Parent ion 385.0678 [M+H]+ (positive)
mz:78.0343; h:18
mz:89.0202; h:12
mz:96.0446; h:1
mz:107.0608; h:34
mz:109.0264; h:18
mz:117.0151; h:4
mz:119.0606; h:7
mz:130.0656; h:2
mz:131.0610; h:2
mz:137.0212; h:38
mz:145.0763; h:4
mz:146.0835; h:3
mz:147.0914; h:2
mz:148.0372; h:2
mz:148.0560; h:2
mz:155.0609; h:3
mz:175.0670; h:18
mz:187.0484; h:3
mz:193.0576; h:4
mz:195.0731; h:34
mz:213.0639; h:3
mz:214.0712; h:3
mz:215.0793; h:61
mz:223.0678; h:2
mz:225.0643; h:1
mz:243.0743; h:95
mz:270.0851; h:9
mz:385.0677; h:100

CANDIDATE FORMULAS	C16H12ClF3N4O2 (+1.1 ppm), C18H18ClFO4S (+1.8 ppm), C14H16F4N2O2S2 (+4.1 ppm), C18H15ClF2O5 (+7.6 ppm); 206 CHNOPSFCl formulas within 10 ppm
FORMULA	C16H12ClF3N4O2
GROUPS	pyridine, pyrrolidine, furan, trifluoromethyl, aryl chloride
SMILES	FC(F)(F)C1(c2nc(-c3ccc(Cl)o3)no2)CCN(c2ccccn2)C1
INSTRUMENT	Bruker timsTOF Pro 2
COLLISION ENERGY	20/40/60 eV combined
CCS	177.3
